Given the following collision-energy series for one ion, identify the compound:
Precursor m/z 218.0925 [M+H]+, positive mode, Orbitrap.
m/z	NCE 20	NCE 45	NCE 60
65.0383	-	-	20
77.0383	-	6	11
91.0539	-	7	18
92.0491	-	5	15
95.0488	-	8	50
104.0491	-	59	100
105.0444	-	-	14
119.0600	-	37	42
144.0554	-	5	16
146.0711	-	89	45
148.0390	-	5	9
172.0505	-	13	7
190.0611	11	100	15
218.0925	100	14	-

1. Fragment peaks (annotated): 190.0611 C9H8N3O2+, 172.0505 C9H6N3O+, 146.0711 C8H8N3+, 144.0554 C8H6N3+, 95.0488 C6H7O+, 77.0383 C6H5+
2. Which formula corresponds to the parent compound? C11H11N3O2
3. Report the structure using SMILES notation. CCn1cnnc1-c1ccc(C(=O)O)cc1
